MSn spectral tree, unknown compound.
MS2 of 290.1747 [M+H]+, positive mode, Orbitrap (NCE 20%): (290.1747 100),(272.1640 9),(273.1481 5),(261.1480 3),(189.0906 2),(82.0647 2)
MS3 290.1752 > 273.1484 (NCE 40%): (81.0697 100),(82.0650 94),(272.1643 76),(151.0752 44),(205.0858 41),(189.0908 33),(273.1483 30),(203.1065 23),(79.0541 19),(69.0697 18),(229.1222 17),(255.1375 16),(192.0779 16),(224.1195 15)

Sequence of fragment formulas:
C17H24NO3+ -(H3N)-> C17H21O3+
FORMULA: C17H23NO3
SMILES: COc1cc2c(cc1OC)C(=O)C(CC1CCNCC1)C2
